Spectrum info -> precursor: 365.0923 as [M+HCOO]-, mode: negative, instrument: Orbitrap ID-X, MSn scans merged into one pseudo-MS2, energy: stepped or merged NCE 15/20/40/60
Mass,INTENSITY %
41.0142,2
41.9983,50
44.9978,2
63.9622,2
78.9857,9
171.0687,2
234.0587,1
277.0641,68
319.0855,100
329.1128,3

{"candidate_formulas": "C14H16N4O3S (-0.7 ppm), C11H20ClF3N2OS (+1.3 ppm), C11H14F2N4O5 (+2.7 ppm), C14H14ClFN6 (-3.6 ppm), C16H17ClF4 (-4.4 ppm); 37 CHNOPSFCl formulas within 5 ppm", "formula": "C14H16N4O3S", "precursor_ion": "C15H17N4O5S-", "groups": "sulfone, guanidine, benzene ring", "smiles": "Cc1cc(-n2cccc2)c(S(C)(=O)=O)cc1C(=O)N=C(N)N", "name": "Eniporide"}
